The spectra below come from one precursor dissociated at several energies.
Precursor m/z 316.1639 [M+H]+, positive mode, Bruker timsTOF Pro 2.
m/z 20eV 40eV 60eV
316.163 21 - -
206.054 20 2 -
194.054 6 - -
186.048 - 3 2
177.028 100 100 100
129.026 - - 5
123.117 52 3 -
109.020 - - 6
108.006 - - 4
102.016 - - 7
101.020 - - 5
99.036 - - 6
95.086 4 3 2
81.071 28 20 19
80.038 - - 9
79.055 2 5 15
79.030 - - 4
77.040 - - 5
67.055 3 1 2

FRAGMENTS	206.054 C7H7F3N3O+, 177.028 C6H4F3N2O+, 123.117 C9H15+, 81.071 C6H9+
FORMULA	C15H20F3N3O
SMILES	CC(C)C1N(C(=O)c2cc(C(F)(F)F)nn2C)CC12CCC2
